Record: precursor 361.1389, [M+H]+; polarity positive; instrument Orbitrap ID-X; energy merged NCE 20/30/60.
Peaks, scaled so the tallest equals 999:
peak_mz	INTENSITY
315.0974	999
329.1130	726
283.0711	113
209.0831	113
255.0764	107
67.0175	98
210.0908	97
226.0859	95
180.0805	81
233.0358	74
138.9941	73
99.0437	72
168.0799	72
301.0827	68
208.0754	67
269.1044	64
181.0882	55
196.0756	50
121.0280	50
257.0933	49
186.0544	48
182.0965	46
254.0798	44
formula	C18H20N2O6
name	nitrendipine
smiles	CCOC(=O)C1=C(C)NC(C)=C(C(=O)OC)C1c1cccc([N+](=O)[O-])c1
